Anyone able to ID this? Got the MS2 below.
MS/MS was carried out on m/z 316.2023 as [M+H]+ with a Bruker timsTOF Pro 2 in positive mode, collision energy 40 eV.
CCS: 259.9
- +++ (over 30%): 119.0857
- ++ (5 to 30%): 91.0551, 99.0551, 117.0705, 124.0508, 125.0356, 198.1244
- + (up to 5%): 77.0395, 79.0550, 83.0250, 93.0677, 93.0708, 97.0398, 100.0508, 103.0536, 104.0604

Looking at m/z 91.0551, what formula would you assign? C7H7+
Deduce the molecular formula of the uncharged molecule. C18H25N3O2
From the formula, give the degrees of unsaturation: 8
What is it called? 2-(5-methyl-1,3,4-oxadiazol-2-yl)-N-[1-(2-methylphenyl)ethyl]-N-(2-methylpropyl)acetamide
Proposed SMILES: Cc1nnc(CC(=O)N(CC(C)C)C(C)c2ccccc2C)o1
